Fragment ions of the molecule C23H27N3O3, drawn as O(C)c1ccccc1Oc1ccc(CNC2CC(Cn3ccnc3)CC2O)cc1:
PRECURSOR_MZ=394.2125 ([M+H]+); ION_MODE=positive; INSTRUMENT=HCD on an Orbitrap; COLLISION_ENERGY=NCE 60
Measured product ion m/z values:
m/z int annotation
69.045 16 C3H5N2+
79.054 2 C6H7+
91.054 6 C7H7+
95.049 6 C6H7O+
141.070 3 C11H9+
142.078 8 C11H10+
169.065 3 C12H9O+
170.073 35 C12H10O+
185.096 16 C13H13O+
198.068 32 C13H10O2+
213.091 100 C14H13O2+
